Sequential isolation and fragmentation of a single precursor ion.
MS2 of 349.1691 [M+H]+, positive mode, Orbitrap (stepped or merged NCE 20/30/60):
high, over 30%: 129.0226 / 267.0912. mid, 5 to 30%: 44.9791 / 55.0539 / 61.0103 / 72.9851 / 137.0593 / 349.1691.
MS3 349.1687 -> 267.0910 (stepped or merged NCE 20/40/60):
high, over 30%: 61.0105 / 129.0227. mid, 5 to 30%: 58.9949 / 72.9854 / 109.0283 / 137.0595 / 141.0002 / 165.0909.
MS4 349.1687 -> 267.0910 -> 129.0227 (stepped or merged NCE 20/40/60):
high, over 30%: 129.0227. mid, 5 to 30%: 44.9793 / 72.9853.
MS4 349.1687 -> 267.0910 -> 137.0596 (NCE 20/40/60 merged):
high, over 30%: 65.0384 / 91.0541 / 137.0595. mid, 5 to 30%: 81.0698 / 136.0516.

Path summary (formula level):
C17H25N4O2S+ -(C6H10)-> C11H15N4O2S+ -(C8H10O2)-> C3H5N4S+
C17H25N4O2S+ -(C6H10)-> C11H15N4O2S+ -(C3H6N4S)-> C8H9O2+
- Formula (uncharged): C17H24N4O2S
- Propose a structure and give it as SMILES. CCOc1ccc(OCCSc2nnnn2C2CCCCC2)cc1
- What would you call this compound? 1-Cyclohexyl-5-[2-(4-ethoxy-phenoxy)-ethylsulfanyl]-1H-tetrazole
